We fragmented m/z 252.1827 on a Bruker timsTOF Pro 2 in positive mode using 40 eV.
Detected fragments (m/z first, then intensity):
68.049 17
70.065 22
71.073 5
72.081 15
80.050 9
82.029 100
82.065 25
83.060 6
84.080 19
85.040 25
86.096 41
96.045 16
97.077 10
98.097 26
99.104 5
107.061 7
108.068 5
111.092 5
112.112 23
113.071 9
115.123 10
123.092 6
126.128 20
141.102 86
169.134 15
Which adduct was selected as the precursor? [M+H]+. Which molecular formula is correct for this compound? C12H21N5O. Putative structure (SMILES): CCN(CC)C1CCN(C(=O)c2cnnn2C)C1. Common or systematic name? N,N-diethyl-1-(1-methyl-1H-1,2,3-triazole-5-carbonyl)pyrrolidin-3-amine.
